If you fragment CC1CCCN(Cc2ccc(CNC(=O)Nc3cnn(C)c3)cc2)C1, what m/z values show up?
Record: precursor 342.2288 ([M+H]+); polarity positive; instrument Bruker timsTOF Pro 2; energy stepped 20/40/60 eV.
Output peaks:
(77.0392,8) [C6H5+] (91.0550,14) [C7H7+] (93.0706,21) [C7H9+] (98.0719,26) [C4H8N3+] (103.0546,3) [C8H7+] (118.0658,2) [C8H8N+] (120.0816,41) [C8H10N+] (124.0511,2) [C5H6N3O+]
(146.0608,7) [C9H8NO+] (226.0987,2) [C13H12N3O+] (243.1252,78) [C13H15N4O+] (342.2300,100) [C19H28N5O+]
CCS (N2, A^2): 192.1
